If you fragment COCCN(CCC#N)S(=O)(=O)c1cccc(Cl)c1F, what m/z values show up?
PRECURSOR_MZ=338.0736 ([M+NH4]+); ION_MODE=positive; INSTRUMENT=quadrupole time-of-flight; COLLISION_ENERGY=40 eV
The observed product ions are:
{"mz": [108.985, 128.990, 144.951, 144.986, 148.964, 156.996, 192.953, 198.976], "height": [3, 100, 2, 8, 3, 48, 89, 8], "assignment": ["", "C6H3ClF+", "C5H2ClOS+", "", "C5H3ClFS+", "", "C6H3ClFO2S+", ""]}
CCS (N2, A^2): 171.0
